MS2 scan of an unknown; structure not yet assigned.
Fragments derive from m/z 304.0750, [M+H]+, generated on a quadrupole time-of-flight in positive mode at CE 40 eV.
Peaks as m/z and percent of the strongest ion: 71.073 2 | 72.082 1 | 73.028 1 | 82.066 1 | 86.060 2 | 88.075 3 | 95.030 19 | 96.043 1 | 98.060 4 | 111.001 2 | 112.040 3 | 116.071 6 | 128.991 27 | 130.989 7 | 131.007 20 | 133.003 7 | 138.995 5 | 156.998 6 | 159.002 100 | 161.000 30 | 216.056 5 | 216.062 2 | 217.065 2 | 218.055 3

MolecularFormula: C13H15ClFNO4. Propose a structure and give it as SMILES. CCN(CCC(=O)O)C(=O)COc1ccc(F)c(Cl)c1.
